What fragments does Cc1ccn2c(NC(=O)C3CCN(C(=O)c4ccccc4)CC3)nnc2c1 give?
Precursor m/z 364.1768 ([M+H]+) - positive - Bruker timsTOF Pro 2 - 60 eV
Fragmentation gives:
77.0389 824
80.0498 85
105.0341 999
107.0610 276
108.0691 112
149.0826 555
